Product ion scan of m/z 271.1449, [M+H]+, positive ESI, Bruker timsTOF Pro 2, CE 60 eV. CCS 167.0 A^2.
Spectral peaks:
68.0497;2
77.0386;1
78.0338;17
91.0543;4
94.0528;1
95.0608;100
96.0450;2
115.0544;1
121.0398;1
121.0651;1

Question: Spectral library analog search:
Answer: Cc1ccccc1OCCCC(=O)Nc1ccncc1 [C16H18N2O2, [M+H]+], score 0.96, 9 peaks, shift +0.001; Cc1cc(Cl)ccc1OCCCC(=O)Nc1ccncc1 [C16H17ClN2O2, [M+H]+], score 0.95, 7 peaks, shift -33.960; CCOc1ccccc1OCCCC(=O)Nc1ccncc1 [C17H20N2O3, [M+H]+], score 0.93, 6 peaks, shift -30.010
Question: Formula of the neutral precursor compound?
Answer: C16H18N2O2
Question: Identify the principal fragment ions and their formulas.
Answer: 95.0608 C5H7N2+; 91.0543 C7H7+; 78.0338 C5H4N+
Question: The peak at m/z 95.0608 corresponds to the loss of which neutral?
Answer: C11H12O2
Question: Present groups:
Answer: amide; benzene ring; pyridine
Question: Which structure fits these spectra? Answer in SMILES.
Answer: c1(C)ccc(OCCCC(=O)Nc2ccncc2)cc1
